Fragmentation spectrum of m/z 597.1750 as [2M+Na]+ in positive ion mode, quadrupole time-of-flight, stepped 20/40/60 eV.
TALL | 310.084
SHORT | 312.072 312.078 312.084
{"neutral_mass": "287.0940", "formula": "C11H17N3O4S"}
